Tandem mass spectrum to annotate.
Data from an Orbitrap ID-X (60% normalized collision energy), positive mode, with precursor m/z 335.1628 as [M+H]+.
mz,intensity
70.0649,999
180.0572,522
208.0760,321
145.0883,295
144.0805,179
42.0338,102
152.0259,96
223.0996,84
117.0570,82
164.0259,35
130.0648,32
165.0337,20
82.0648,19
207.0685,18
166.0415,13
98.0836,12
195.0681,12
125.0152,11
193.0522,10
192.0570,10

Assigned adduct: [M+H]+. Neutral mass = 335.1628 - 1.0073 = 334.1555 Da.
Accurate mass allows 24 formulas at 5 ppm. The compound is C17H23ClN4O (-1.5 ppm, 8 rings plus double bonds).
Fragment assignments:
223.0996 C12H16ClN2+, loss of C5H8N2O
180.0572 C10H11ClN+, loss of C7H13N3O
152.0259 C8H7ClN+, loss of C9H17N3O
145.0883 C10H11N+, loss of C7H13ClN3O
144.0805 C10H10N+, loss of C7H14ClN3O
70.0649 C4H8N+, loss of C13H16ClN3O
42.0338 C2H4N+, loss of C15H20ClN3O
The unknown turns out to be 1-(5-chloro-2-methylphenyl)-4-{[3-(propan-2-yl)-1,2,4-oxadiazol-5-yl]methyl}piperazine; its formula is C17H23ClN4O and its SMILES is Cc1ccc(Cl)cc1N1CCN(Cc2nc(C(C)C)no2)CC1.
